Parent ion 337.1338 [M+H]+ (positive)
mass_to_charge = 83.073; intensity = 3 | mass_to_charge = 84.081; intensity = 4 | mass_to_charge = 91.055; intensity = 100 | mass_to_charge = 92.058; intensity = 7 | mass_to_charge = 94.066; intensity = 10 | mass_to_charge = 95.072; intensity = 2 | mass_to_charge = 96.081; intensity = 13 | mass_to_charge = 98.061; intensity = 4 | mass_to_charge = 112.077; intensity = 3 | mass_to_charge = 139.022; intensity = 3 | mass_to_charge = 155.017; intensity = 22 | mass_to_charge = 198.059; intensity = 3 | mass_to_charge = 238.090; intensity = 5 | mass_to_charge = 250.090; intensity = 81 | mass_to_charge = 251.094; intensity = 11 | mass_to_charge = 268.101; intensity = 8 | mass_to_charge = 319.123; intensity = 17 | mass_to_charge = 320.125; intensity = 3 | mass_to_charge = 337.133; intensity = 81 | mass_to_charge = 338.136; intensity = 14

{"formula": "C15H20N4O3S", "name": "1-(3-methylbenzenesulfonyl)-3-[(1H-1,2,3-triazol-1-yl)methyl]piperidin-3-ol", "smiles": "c1(S(=O)(=O)N2CCCC(O)(Cn3ccnn3)C2)cccc(C)c1", "instrument": "Bruker timsTOF Pro 2", "collision_energy": "stepped 20/40/60 eV", "ccs": "178.0"}
